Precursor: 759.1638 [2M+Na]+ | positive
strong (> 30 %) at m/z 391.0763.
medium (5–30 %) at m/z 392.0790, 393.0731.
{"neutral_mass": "368.0864", "formula": "C16H20N2O4S2", "instrument": "Bruker timsTOF Pro 2", "collision_energy": "20 eV", "ccs": "272.3"}
